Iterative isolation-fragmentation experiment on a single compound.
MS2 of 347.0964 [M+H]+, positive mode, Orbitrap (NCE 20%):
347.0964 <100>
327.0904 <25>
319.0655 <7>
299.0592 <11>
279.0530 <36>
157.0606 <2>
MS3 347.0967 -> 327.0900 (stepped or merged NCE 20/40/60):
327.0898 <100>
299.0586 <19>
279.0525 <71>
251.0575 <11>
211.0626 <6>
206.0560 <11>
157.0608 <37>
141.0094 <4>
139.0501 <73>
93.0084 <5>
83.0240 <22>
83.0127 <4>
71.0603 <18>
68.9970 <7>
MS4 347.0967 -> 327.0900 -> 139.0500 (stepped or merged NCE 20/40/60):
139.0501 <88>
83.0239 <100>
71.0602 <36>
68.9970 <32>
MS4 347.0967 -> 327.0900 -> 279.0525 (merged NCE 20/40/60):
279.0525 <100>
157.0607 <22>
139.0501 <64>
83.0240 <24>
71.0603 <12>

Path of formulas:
C13H14F3N4O4+ -(FH)-> C13H13F2N4O4+ -(C7H6F2N2O2)-> C6H7N2O2+
C13H14F3N4O4+ -(FH)-> C13H13F2N4O4+ -(C2H5F)-> C11H8FN4O4+
FORMULA: C13H13F3N4O4
SMILES: CCOC(=O)c1cnn(-c2nc(OC)cc(OC)n2)c1C(F)(F)F
